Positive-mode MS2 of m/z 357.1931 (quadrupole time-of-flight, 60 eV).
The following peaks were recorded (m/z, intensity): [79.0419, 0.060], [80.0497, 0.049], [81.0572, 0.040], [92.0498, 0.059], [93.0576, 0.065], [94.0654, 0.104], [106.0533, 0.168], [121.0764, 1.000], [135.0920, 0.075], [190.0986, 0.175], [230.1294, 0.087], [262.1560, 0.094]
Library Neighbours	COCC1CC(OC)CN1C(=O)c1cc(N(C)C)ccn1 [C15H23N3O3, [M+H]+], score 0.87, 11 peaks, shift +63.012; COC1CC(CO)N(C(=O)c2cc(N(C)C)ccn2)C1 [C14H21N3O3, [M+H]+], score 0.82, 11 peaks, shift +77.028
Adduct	[M+H]+
Candidate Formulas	C16H25FN4O4 (-0.4 ppm), C16H33FO3S2 (+0.9 ppm), C19H24N4O3 (+2.8 ppm), C14H22F2N8O (-7.4 ppm); 49 CHNOPSFCl formulas within 10 ppm
Formula	C19H24N4O3
Fragments	262.1560 C14H20N3O2+, 230.1294 C13H16N3O+, 190.0986 C10H12N3O+, 135.0920 C8H11N2+, 121.0764 C7H9N2+, 106.0533 C6H6N2+, 94.0654 C6H8N+, 93.0576 C6H7N+
Groups	amide, methoxy, pyridine, pyrrolidine
Smiles	COC1CC(COc2cccnc2)N(C(=O)c2cc(N(C)C)ccn2)C1
